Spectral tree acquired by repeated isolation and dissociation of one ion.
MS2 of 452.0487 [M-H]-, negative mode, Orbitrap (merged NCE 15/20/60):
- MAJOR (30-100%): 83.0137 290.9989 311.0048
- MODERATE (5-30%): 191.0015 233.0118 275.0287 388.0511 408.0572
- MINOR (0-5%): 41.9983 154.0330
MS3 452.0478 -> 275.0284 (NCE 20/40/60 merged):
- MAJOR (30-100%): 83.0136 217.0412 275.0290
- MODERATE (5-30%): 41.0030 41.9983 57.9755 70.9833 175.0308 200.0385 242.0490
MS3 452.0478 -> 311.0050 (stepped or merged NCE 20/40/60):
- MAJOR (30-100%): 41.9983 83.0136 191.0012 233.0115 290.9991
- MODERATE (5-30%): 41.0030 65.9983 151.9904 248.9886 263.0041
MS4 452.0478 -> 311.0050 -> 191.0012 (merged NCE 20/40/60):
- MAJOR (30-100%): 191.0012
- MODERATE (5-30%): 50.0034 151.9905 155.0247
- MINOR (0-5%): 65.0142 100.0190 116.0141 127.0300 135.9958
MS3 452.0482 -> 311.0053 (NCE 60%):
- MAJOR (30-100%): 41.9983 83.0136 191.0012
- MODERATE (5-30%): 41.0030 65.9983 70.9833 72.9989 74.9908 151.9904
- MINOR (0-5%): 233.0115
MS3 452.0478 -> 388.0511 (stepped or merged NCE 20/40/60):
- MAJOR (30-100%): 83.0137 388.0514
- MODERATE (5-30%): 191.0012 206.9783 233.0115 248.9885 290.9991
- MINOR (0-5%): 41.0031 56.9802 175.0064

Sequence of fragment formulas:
C19H16ClFN3O5S- -(CH4OS)-> C18H12ClFN3O4-
{"formula": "C19H17ClFN3O5S", "class": "Organic acids and derivatives > Carboxylic acids and derivatives > Amino acids, peptides, and analogues", "smiles": "CC1(C)SC2C(NC(=O)c3c(-c4c(F)cccc4Cl)noc3C)C(=O)N2C1C(=O)O", "name": "Flucloxacillin"}
